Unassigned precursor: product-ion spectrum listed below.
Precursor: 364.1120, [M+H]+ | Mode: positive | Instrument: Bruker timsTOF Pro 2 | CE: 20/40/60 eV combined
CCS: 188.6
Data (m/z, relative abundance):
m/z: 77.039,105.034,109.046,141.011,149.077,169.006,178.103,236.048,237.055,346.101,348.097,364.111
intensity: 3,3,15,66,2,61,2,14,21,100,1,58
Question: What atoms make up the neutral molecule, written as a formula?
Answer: C19H19ClFNO3
Question: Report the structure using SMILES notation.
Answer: O=C(O)c1ccc(CN2CCC(O)(Cc3ccc(F)cc3)C2)cc1Cl
